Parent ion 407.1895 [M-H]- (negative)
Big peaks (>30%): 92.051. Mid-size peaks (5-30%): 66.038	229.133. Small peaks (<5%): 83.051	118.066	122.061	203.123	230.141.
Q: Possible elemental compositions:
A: C23H25FN4O2 (+1.5 ppm), C20H29FN4O2S (-6.7 ppm), C12H31ClF2N8OS (-7.4 ppm); 104 CHNOPSFCl formulas within 10 ppm
Q: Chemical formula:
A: C23H25FN4O2
Q: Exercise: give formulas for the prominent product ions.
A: 229.133 C14H17N2O-; 92.051 C6H6N-; 83.051 C5H7O-
Q: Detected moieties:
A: amide; tertiary amine; benzene ring; piperidine; aryl fluoride
Q: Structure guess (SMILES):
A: Cc1ccc(-c2noc(C(C)N3CCCC(C(=O)Nc4ccccc4)C3)n2)cc1F
Q: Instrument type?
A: Bruker timsTOF Pro 2
Q: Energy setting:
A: 60 eV
Q: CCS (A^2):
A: 210.7
